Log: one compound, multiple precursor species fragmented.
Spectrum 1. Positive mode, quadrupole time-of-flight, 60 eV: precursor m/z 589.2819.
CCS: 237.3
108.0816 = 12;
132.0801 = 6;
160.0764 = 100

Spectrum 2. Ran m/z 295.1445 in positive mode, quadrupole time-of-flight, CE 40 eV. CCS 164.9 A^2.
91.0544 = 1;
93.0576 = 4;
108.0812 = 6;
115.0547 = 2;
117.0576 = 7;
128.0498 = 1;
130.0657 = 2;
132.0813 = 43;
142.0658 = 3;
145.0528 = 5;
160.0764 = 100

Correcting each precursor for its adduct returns 294.1373 from 589.2819 as [2M+H]+; 294.1372 from 295.1445 as [M+H]+.
1. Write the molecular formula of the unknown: C18H18N2O2
2. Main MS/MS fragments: from the [2M+H]+ precursor, 160.0764 C10H10NO+; 132.0801 C9H10N+; 108.0816 C7H10N+
3. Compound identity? N,1-dimethyl-2-oxo-N-phenyl-1,2,3,4-tetrahydroquinoline-4-carboxamide
4. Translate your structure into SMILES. CN(C(=O)C1CC(=O)N(C)c2ccccc21)c1ccccc1
